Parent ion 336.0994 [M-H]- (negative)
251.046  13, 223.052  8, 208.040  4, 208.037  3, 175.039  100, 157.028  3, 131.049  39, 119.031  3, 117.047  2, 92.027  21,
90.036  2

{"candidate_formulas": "C18H15N3O4 (+1.2 ppm), C10H16F5N3O4 (+1.7 ppm), C14H22F2NO2PS (-3.0 ppm), C16H20FN3S2 (-4.7 ppm), C12H23ClF3NO2S (-6.9 ppm); 69 CHNOPSFCl formulas within 10 ppm", "formula": "C18H15N3O4", "groups": "amide, benzene ring", "smiles": "C(C=C)Oc1ccc(C(=O)Nc2ccc(-c3noc(=O)[nH]3)cc2)cc1", "instrument": "Bruker timsTOF Pro 2", "collision_energy": "60 eV", "ccs": "190.3"}
